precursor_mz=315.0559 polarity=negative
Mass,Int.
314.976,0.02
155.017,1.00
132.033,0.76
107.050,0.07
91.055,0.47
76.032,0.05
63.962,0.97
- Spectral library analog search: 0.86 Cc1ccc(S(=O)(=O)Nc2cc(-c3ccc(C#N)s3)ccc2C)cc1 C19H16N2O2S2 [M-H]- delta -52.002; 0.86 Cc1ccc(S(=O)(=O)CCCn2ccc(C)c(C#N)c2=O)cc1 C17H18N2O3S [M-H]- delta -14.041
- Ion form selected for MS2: [M-H]-
- MolecularFormula: C14H12N4O3S
- Major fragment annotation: 155.017 C7H7O2S-, 91.055 C7H7-, 76.032 C6H4-, 63.962 O2S-
- Structure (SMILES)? Cc1ccc(S(=O)(=O)Nn2nnc3ccccc3c2=O)cc1
- Which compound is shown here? 4-methyl-N-(4-oxo-1,2,3-benzotriazin-3(4H)-yl)benzenesulfonamide
- Instrument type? Orbitrap ID-X, MSn scans merged into one pseudo-MS2
- Collision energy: merged NCE 15/20/40/60
